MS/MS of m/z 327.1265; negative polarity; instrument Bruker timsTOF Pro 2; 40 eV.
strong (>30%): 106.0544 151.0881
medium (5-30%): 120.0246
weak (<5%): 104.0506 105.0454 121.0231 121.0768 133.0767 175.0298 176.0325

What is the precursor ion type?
[M-H]-
Write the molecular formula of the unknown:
C17H17FN4O2
Give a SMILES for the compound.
N#Cc1ccc(CNC(=O)C2CCCOC2c2cn[nH]c2)cc1F
